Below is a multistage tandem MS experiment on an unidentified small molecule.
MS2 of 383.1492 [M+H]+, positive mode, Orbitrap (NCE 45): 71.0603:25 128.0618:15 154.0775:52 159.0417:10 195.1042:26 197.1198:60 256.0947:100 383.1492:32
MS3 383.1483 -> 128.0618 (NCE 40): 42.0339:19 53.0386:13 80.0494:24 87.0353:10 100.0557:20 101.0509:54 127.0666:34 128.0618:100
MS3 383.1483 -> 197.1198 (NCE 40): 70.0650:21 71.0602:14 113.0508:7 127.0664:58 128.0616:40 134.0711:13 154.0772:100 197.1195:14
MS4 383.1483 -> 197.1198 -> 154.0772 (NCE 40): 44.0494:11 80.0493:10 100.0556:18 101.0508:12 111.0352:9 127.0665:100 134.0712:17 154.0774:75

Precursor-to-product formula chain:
C18H19F4N4O+ -(C13H12F3NO)-> C5H7FN3+
C18H19F4N4O+ -(C9H5F3O)-> C9H14FN4+ -(C2H5N)-> C7H9FN3+
Q: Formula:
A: C18H18F4N4O
Q: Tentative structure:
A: c1c(CC(=O)N2CCN(c3ncnc(C)c3F)CC2)cccc1C(F)(F)F
